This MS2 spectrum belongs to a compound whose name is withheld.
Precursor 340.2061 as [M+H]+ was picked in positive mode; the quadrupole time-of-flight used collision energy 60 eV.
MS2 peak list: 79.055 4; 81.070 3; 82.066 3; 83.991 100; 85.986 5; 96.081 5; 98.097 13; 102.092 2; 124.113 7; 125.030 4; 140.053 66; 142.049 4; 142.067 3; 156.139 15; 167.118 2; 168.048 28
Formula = C17H29N3O2S
Smiles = COCCN1CCC(CNC(=O)c2cnc(C(C)(C)C)s2)CC1
